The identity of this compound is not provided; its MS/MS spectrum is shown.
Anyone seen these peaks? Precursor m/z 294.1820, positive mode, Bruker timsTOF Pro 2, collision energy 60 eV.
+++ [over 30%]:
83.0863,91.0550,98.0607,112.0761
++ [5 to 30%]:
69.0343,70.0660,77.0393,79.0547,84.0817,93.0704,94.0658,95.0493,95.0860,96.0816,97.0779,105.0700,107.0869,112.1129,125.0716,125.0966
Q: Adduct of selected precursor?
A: [M+H]+
Q: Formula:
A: C15H23N3O3
Q: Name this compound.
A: 3-methyl-3-(2-methylpropyl)-1-{[5-(propan-2-yl)-1,2,4-oxadiazol-3-yl]methyl}pyrrolidine-2,5-dione
Q: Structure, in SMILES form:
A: CC(C)CC1(C)CC(=O)N(Cc2noc(C(C)C)n2)C1=O
